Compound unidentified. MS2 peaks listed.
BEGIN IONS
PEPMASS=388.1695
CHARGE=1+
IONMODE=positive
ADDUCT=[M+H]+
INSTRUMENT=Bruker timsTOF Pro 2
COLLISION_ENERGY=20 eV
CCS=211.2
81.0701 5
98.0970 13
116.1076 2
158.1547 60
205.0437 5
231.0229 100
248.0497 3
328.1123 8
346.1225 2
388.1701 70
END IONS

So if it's [M+H]+, the molecule itself is 388.1695 - 1.0073 = 387.1622 Da.
Accurate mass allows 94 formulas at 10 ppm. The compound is C20H25N3O3S (+1.4 ppm, 10 rings plus double bonds).
With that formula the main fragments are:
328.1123 C17H18N3O2S+, loss of C3H8O
205.0437 C10H9N2OS+, loss of C10H17NO2
158.1547 C9H20NO+, loss of C11H6N2O2S
98.0970 C6H12N+, loss of C14H14N2O3S
81.0701 C6H9+, loss of C14H17N3O3S
Portions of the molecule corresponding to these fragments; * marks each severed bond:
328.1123 *C1CCC(NC(=O)c2sccc2NC(=O)c2ccncc2)CC1
205.0437 *c1sccc1NC(=O)c1ccncc1
158.1547 *NC1CCC(OC(C)C)CC1
98.0970 *NC1CCC(*)CC1
Conclusion: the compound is s1ccc(NC(=O)c2ccncc2)c1C(=O)NC1CCC(OC(C)C)CC1, formula C20H25N3O3S.
